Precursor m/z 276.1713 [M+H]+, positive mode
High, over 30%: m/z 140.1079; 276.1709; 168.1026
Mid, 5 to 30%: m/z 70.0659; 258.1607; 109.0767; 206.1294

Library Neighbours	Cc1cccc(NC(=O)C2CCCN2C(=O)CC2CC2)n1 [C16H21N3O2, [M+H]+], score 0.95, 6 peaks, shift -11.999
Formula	C15H21N3O2
Precursor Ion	C15H22N3O2+
Fragments	258.1607 C15H20N3O+; 168.1026 C9H14NO2+; 140.1079 C8H14NO+; 109.0767 C6H9N2+; 70.0659 C4H8N+
Diagnostic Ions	70.0659 = pyrrolinium (proline/pyrrolidine immonium)
Groups	amide; pyridine; pyrrolidine
Smiles	CCCC(=O)N1CCCC1C(=O)Nc1cccc(C)n1
Instrument	Bruker timsTOF Pro 2
Collision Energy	20 eV
Ccs	165.3
